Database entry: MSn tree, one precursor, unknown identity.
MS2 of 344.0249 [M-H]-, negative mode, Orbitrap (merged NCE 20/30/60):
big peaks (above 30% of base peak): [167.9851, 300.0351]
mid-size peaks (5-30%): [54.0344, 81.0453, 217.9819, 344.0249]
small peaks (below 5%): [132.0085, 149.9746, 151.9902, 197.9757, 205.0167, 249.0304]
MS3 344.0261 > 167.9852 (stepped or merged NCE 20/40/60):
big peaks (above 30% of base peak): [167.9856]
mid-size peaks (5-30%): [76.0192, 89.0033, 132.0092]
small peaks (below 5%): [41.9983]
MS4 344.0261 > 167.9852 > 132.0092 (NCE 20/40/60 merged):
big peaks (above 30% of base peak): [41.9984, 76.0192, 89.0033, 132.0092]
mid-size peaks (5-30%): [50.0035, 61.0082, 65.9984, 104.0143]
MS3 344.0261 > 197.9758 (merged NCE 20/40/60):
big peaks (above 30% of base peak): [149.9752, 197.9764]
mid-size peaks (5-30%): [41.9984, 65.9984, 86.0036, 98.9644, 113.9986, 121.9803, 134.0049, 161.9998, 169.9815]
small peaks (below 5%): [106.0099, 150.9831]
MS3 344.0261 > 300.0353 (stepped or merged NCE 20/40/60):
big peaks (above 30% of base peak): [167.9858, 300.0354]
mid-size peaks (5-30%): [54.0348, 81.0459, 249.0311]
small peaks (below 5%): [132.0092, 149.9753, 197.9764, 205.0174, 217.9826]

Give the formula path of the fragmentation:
C13H9ClF2N3O4- -(C6H6F2N2O2)-> C7H3ClNO2- -(ClH)-> C7H2NO2-
C13H9ClF2N3O4- -(C5H7FN2O2)-> C8H2ClFNO2-
C13H9ClF2N3O4- -(CO2)-> C12H9ClF2N3O2-
Formula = C13H10ClF2N3O4
Smiles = Cn1ncc(C(=O)O)c1C(=O)Nc1ccc(OC(F)F)c(Cl)c1
